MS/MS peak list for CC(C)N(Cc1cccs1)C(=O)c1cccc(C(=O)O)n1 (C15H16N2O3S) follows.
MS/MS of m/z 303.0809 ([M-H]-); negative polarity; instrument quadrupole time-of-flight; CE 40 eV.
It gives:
{"mz": [105.022, 176.018, 188.018, 163.088, 160.022, 187.010, 174.038, 82.996, 215.029, 78.035, 182.048, 216.037, 132.033, 119.025, 134.007, 163.010, 140.051, 217.041, 183.057, 133.042], "intensity": [100, 55, 50, 33, 32, 29, 20, 17, 17, 16, 15, 15, 14, 10, 9, 9, 8, 8, 7, 7], "ann": ["C6H3NO-", "", "", "C9H11N2O-", "", "", "", "C4H3S-", "C11H7N2OS-", "C5H4N-", "", "C11H8N2OS-", "C7H4N2O-", "C6H3N2O-", "", "", "", "", "C11H7N2O-", "C7H5N2O-"]}
